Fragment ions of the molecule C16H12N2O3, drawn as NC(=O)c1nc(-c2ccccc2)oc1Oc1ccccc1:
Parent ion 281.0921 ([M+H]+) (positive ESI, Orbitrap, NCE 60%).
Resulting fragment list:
77.0382:5[C6H5+] 79.0538:41[C6H7+] 89.0381:15 95.0487:12[C6H7O+] 104.0490:10 105.0331:20 105.0443:5 116.0490:100[C8H6N+] 121.0280:6 131.0599:65 133.0280:4 144.0440:18[C9H6NO+]
